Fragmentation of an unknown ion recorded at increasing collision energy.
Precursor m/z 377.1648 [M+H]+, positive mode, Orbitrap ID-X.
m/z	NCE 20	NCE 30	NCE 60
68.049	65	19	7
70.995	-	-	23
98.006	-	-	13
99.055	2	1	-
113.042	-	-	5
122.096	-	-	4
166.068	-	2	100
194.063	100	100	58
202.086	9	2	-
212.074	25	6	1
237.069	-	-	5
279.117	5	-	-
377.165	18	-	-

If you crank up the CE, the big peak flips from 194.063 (C10H12NOS+) to 166.068 (C9H12NS+).
Question: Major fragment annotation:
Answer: 194.063 C10H12NOS+, 166.068 C9H12NS+, 98.006 C4H4NS+, 68.049 C4H6N+
Question: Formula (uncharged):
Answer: C18H24N4O3S
Question: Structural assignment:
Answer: CCc1nnc(C2CC(O)CN2C(=O)c2sc(C3CCCC3)nc2C)o1
